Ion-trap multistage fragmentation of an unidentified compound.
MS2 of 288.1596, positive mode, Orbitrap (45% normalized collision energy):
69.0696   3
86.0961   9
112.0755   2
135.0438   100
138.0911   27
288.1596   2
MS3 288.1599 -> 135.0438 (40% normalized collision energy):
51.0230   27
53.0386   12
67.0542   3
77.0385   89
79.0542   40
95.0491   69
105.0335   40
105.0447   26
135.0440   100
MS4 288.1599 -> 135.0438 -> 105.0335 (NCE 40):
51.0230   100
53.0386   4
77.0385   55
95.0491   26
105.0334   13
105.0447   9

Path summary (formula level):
C17H22NO3+ -(C9H15NO)-> C8H7O2+ -(CH2O)-> C7H5O+
1. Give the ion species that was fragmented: [M+H]+
2. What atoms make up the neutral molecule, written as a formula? C17H21NO3
3. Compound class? Organoheterocyclic compounds / Benzodioxoles
4. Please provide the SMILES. O=C(C=CCCc1ccc2c(c1)OCO2)N1CCCCC1
5. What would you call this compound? Piperanine
